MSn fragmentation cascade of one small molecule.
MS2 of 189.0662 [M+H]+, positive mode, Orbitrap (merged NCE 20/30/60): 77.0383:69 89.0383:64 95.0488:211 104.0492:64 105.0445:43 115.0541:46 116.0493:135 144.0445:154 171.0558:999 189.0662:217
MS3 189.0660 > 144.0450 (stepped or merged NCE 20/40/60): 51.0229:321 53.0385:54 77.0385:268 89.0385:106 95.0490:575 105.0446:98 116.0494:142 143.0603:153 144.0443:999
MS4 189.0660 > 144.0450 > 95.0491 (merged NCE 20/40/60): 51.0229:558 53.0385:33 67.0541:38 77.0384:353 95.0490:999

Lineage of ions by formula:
C10H9N2O2+ -(CH3NO)-> C9H6NO+
Formula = C10H8N2O2
Smiles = O=C(O)c1cn[nH]c1-c1ccccc1
